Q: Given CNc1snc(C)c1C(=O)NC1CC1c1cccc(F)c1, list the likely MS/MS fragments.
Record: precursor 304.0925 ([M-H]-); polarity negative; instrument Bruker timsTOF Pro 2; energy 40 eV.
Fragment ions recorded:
112.0101 100
127.0336 95
70.9835 27
98.0062 9
98.0091 5
96.9880 4
Collision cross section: 171.5
